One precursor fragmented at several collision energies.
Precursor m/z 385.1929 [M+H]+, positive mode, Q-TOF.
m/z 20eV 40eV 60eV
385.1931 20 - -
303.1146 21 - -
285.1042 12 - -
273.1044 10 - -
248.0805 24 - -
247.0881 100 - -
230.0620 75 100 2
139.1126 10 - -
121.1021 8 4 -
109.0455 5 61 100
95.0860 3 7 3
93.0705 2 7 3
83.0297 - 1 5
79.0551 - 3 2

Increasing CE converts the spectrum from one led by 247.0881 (C13H12FN2O2+) to one led by 109.0455 (C7H6F+).
Fragments	303.1146 C16H16FN2O3+, 285.1042 C16H14FN2O2+, 273.1044 C15H14FN2O2+, 247.0881 C13H12FN2O2+, 230.0620 C13H9FNO2+, 139.1126 C9H15O+, 109.0455 C7H6F+
Formula	C22H25FN2O3
Smiles	O=C(NC1CCOC2(CCCC2)C1)c1cccnc1OCc1ccccc1F
